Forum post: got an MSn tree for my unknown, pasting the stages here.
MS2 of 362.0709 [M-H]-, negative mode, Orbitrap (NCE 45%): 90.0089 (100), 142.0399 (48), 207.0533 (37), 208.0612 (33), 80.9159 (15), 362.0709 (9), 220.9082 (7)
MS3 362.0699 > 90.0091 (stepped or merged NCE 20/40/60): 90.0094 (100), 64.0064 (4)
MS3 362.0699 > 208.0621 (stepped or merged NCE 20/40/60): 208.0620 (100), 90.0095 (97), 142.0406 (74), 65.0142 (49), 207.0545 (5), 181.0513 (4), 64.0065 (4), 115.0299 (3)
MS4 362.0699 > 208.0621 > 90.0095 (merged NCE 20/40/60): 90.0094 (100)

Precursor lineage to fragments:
C18H12N5O2S- -(C7H6O2S)-> C11H6N5-
Give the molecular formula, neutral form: C18H13N5O2S. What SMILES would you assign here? Cc1ccccc1S(=O)(=O)Nc1nc2nc3ccccc3n2cc1C#N.
